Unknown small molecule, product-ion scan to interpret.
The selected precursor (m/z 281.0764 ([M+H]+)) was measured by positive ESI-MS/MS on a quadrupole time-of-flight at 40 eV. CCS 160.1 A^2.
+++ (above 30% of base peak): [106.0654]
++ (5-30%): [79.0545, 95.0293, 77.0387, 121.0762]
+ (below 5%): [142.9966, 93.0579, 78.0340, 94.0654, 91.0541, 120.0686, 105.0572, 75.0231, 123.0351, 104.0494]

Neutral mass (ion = [M+H]+): 281.0764 - 1.0073 = 280.0691 Da.
44 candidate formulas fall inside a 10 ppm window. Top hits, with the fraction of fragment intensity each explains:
C10H14F2N2O3S -0.7 ppm, 100%
C13H13FN2O2S +3.4 ppm, 100%
C10H11F3N2O4 +7.3 ppm, 100%
The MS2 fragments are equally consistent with C13H13FN2O2S and with C10H11F3N2O4; C13H13FN2O2S is the formula (+3.4 ppm, RDBE 8).
Main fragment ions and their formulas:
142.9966 C6H4FOS+, loss of C7H10N2O
121.0762 C7H9N2+, loss of C6H5FO2S
106.0654 C7H8N+, loss of C6H6FNO2S
95.0293 C6H4F+, loss of C7H10N2O2S
79.0545 C6H7+, loss of C7H7FN2O2S
78.0340 C5H4N+, loss of C8H10FNO2S
77.0387 C6H5+, loss of C7H9FN2O2S; phenyl
The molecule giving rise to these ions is Cc1cccnc1CNS(=O)(=O)c1ccc(F)cc1 (C13H13FN2O2S).
